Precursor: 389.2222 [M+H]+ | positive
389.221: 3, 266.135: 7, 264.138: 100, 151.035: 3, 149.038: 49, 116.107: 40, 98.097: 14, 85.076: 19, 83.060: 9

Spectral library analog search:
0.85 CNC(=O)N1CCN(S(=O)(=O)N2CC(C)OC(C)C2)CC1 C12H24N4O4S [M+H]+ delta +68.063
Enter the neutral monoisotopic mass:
388.2144
Which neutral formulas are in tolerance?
C17H32N4O4S (+1.3 ppm), C22H29FN2O3 (-3.3 ppm), C24H33ClO2 (-5.1 ppm), C13H25F5N8 (+6.9 ppm), C16H31F3N2O5 (-9.2 ppm); 65 CHNOPSFCl formulas within 10 ppm
Formula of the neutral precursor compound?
C17H32N4O4S
Ion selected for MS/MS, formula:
C17H33N4O4S+
What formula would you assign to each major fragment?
264.138 C10H22N3O3S+, 116.107 C6H14NO+, 98.097 C6H12N+, 85.076 C4H9N2+, 83.060 C4H7N2+
Detected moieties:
sulfonamide, urea, piperazine, morpholine
Can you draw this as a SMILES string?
CC1CN(S(=O)(=O)N2CCN(C(=O)NC3CCCCC3)CC2)CC(C)O1
MS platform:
Bruker timsTOF Pro 2
Which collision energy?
stepped 20/40/60 eV
Collision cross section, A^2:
195.8
